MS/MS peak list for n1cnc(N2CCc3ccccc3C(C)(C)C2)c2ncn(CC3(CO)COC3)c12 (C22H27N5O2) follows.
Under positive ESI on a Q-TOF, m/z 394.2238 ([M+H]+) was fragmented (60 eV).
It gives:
peaks = [(91.055, 0.26), (105.070, 0.20), (115.055, 0.36), (117.070, 1.00), (131.086, 0.19), (148.062, 0.35), (248.114, 0.38), (294.172, 0.22)]
CCS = 195.9
